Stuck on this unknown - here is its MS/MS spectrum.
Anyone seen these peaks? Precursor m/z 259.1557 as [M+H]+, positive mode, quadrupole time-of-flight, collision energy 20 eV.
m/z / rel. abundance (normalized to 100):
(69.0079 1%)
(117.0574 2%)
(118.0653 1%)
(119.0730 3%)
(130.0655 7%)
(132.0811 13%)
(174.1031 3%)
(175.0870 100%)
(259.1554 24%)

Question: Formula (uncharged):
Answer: C14H18N4O
Question: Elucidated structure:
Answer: CC(C)c1noc(N2CCCC2c2cccnc2)n1
